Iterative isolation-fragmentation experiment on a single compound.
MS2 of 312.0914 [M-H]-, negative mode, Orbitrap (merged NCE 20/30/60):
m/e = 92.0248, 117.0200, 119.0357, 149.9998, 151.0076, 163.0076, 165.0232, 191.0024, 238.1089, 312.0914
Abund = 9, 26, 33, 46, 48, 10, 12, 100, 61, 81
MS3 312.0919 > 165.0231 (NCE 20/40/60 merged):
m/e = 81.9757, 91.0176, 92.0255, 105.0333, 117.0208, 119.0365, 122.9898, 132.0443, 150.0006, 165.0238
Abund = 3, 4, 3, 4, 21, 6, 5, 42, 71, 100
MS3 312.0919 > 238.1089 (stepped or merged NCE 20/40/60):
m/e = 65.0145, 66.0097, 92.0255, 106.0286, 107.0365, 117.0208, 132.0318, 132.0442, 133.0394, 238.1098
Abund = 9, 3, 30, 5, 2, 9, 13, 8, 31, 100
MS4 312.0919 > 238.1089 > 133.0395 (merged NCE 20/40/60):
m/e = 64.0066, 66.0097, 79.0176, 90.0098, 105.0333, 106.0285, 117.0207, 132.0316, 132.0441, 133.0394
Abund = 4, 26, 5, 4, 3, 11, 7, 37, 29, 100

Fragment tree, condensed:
C15H14N5OS- -(C9H9NO)-> C6H5N4S-
Question: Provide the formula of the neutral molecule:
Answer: C15H15N5OS
Question: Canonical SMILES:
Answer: Cc1cccc(C)c1NC(=O)CSc1ncnc2nc[nH]c12
